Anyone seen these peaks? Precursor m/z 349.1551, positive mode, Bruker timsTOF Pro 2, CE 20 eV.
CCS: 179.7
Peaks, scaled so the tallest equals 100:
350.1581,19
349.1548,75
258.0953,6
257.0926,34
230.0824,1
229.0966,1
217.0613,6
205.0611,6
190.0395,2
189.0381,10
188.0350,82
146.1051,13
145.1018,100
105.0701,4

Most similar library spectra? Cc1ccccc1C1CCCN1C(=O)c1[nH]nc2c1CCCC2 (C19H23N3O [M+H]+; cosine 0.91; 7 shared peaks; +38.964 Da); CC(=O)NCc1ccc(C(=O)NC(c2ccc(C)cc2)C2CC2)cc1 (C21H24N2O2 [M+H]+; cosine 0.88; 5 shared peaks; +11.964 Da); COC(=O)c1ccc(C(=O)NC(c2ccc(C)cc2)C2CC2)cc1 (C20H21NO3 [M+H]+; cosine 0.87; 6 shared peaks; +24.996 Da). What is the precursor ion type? [M+H]+. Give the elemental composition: C21H20N2O3. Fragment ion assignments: 257.0926 C14H13N2O3+, 188.0350 C10H6NO3+, 145.1018 C11H13+. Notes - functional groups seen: amide; imide; benzene ring; pyrrolidine. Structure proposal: Cc1ccc(C2CCCN2C(=O)c2ccc3c(c2)C(=O)N(C)C3=O)cc1.
